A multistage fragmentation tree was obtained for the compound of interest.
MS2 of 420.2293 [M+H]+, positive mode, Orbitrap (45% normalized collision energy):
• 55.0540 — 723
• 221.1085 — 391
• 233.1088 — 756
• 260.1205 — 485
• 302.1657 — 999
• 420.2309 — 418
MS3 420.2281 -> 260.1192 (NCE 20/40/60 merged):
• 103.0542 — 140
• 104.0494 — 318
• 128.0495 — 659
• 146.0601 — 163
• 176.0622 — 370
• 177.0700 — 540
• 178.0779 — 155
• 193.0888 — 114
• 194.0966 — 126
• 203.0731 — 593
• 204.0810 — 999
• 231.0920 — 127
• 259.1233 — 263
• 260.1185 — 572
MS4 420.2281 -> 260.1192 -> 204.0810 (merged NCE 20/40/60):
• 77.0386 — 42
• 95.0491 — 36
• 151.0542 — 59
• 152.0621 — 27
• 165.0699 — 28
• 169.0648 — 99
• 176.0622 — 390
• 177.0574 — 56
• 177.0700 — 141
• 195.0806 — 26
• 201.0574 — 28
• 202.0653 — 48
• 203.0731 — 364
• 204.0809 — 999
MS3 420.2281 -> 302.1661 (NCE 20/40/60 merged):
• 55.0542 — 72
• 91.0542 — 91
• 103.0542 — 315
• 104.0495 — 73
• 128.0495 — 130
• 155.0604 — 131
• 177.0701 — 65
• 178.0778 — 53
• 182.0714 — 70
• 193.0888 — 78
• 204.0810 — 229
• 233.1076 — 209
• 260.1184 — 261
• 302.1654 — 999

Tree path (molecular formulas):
C25H30N3O3+ -(C8H16O3)-> C17H14N3+ -(C2H4N2)-> C15H10N+
C25H30N3O3+ -(C5H10O3)-> C20H20N3+
formula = C25H29N3O3
smiles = CC(C)N(CCCCOCC(=O)O)c1cnc(-c2ccccc2)c(-c2ccccc2)n1
